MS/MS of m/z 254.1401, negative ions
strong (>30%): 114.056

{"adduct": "[M-H]-", "candidate_formulas": "C13H21NO4 (+1.2 ppm), C11H23F2NOS (+2.1 ppm), C8H22ClN5O2 (+4.6 ppm), C7H22N5O3P (+5.3 ppm), C11H18FN5O (-8.5 ppm); 8 CHNOPSFCl formulas within 10 ppm", "formula": "C13H21NO4", "precursor_ion": "C13H20NO4-", "fragments": "114.056 C5H8NO2-", "smiles": "O=C(O)C1CCCN1C(=O)CCC1CCCOC1", "instrument": "Bruker timsTOF Pro 2", "collision_energy": "40 eV", "ccs": "163.1"}
